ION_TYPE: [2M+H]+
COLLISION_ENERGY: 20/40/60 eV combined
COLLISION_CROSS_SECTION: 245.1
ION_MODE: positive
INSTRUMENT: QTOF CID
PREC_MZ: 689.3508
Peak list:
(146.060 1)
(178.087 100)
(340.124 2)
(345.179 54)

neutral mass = 344.1712
formula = C17H23F3N2O2
fragments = 345.179 C17H24F3N2O2+
groups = amide; methoxy; secondary amine; benzene ring; trifluoromethyl
smiles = COc1ccc(CNC2CCC(C(F)(F)F)CC2)cc1NC(C)=O
